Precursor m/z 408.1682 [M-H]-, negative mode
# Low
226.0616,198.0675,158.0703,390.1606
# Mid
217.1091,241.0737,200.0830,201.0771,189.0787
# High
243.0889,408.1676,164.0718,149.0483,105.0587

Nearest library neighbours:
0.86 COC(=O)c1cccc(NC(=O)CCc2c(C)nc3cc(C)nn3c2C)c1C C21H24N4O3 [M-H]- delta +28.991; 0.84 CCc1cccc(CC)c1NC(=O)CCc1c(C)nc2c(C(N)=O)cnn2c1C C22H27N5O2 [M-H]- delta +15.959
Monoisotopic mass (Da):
409.1750
Formulas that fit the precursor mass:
C21H23N5O4 (+1.2 ppm), C17H32Cl2F3NO2 (-1.8 ppm), C14H25F6N5S (+4.9 ppm), C19H30F3NOS2 (+8.3 ppm), C14H30ClF2N3O6 (-8.9 ppm); 110 CHNOPSFCl formulas within 10 ppm
What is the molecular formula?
C21H23N5O4
Report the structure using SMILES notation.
COC(=O)c1ccc(C)c(NC(=O)CCc2c(C)nc3c(C(N)=O)cnn3c2C)c1
Instrument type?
Bruker timsTOF Pro 2
Collision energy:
20/40/60 eV combined
CCS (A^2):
202.7
